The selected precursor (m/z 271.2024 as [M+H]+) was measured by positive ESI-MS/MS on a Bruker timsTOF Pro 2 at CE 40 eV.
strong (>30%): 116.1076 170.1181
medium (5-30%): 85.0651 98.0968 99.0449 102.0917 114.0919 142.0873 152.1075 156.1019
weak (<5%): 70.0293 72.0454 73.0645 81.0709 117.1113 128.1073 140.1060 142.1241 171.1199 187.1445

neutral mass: 270.1943
fragments: 170.1181 C9H16NO2+; 156.1019 C8H14NO2+; 116.1076 C6H14NO+; 114.0919 C6H12NO+; 102.0917 C5H12NO+; 99.0449 C5H7O2+; 98.0968 C6H12N+; 85.0651 C5H9O+
formula: C14H26N2O3
rdbe: 3
smiles: CC1(C)CN(C(=O)CCNC(=O)C(C)(C)C)CCO1
